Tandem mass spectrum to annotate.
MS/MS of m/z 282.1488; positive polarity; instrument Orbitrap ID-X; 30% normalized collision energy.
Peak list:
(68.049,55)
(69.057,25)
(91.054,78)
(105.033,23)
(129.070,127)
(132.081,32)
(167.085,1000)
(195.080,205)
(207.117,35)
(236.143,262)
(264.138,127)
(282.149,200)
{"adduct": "[M+H]+", "formula": "C18H19NO2", "smiles": "O=C(O)C(c1ccccc1)(c1ccccc1)C1CCNC1"}
